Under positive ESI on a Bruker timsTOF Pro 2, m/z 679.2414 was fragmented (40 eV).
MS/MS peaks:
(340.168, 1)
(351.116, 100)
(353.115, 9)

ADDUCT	[2M+Na]+
FORMULA	C15H21FN2O3S
